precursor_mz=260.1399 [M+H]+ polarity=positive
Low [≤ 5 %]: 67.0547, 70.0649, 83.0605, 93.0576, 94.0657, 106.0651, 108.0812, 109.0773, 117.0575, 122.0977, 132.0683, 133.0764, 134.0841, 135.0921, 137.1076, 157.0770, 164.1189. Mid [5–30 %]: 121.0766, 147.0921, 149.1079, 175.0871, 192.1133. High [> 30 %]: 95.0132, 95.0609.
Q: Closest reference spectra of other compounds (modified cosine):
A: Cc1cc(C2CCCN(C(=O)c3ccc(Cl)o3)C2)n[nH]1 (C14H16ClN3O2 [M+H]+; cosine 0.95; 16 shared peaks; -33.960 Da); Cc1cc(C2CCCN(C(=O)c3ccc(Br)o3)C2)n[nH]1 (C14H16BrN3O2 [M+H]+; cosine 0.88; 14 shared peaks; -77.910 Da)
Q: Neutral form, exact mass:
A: 259.1321
Q: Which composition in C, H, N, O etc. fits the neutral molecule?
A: C14H17N3O2
Q: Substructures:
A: amide; piperidine; furan; pyrazole
Q: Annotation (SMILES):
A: c1c(C2CCCN(C(=O)c3ccco3)C2)n[nH]c1C
Q: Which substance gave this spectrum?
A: 1-(furan-2-carbonyl)-3-(5-methyl-1H-pyrazol-3-yl)piperidine
Q: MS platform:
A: Bruker timsTOF Pro 2
Q: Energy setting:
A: 40 eV
Q: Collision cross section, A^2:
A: 157.7
